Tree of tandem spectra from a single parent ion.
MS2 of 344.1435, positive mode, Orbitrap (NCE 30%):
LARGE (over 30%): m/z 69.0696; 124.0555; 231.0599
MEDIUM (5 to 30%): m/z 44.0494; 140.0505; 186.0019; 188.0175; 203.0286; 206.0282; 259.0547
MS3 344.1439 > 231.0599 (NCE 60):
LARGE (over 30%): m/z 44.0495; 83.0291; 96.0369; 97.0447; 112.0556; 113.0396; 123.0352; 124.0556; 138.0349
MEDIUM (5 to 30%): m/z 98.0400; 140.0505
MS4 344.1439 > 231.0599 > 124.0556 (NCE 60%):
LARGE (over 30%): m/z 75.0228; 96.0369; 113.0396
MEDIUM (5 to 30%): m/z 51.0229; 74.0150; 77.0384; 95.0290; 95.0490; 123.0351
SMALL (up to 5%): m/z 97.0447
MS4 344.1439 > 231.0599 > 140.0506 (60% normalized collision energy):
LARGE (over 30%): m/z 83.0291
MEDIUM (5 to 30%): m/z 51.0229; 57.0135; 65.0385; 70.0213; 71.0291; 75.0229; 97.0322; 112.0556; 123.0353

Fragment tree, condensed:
C15H23FN3O3S+ -(C6H11NO)-> C9H12FN2O2S+ -(C2H5NO2S)-> C7H7FN+
adduct	[M+H]+
formula	C15H22FN3O3S
smiles	C1C(C)CC1NS(=O)(=O)c1cc(F)ccc1NCC(=O)N(C)C
